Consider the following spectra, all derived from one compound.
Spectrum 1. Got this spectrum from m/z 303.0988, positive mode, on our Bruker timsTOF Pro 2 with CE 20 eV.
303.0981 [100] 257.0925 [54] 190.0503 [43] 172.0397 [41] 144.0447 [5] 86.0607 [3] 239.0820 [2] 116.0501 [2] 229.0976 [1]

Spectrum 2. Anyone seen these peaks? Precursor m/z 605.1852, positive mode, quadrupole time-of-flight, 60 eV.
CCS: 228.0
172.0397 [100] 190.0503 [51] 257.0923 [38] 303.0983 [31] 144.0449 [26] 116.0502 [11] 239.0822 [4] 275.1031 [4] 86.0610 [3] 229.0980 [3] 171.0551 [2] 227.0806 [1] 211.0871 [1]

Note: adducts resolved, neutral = 302.0915 from 303.0988 as [M+H]+, 302.0890 from 605.1852 as [2M+H]+.
1. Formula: C15H14N2O5
2. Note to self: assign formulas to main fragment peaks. from the [M+H]+ precursor, 257.0925 C14H13N2O3+; 172.0397 C10H6NO2+; 144.0447 C9H6NO+
3. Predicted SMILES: O=C(NC1CCOC1C(=O)O)c1cc(O)nc2ccccc12
